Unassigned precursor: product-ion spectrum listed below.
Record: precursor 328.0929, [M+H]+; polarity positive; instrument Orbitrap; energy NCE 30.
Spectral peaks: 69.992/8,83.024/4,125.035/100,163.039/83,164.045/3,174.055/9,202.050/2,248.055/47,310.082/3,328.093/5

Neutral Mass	327.0855
Fragments	174.055 C10H8NO2+; 125.035 C5H5N2O2+; 83.024 C3H3N2O+
Formula	C16H13N3O5
Groups	amide, benzene ring
Smiles	n1oc(C)cc1NC(=O)c1cc(-c2ccc3c(c2)OCCO3)on1
